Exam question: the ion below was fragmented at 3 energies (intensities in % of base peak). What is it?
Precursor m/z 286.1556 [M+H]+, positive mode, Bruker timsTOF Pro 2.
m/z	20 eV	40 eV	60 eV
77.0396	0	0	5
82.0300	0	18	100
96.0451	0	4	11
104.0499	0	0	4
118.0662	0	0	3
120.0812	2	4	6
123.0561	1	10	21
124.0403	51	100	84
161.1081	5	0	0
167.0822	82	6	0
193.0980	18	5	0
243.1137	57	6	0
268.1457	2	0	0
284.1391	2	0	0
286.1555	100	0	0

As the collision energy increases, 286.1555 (C16H20N3O2+) gives way to 82.0300 (C4H4NO+) as the dominant ion.
- Fragmentation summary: 243.1137 C14H15N2O2+, 193.0980 C10H13N2O2+, 167.0822 C8H11N2O2+, 124.0403 C6H6NO2+, 123.0561 C6H7N2O+, 96.0451 C5H6NO+, 82.0300 C4H4NO+
- Give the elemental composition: C16H19N3O2
- SMILES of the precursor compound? Cc1nc(C(=O)N2CCN(c3ccccc3)CC2)c(C)o1
